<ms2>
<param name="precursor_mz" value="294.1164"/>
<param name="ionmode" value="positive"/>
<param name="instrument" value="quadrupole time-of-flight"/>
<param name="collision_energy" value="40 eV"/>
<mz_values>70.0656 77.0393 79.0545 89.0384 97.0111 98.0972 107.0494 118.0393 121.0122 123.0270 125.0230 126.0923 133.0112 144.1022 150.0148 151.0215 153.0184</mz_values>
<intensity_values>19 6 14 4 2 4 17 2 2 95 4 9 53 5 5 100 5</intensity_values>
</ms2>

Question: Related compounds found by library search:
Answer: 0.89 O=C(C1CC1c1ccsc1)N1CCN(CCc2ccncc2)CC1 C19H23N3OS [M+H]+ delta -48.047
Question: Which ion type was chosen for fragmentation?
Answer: [M+H]+
Question: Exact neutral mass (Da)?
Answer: 293.1086
Question: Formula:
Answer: C15H19NO3S
Question: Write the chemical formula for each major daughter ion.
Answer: 151.0215 C8H7OS+; 133.0112 C8H5S+; 123.0270 C7H7S+
Question: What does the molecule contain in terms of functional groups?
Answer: carboxylic acid, amide, thiophene
Question: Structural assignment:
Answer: C1(c2ccsc2)CC1C(=O)N(CC(C)C(=O)O)C1CC1
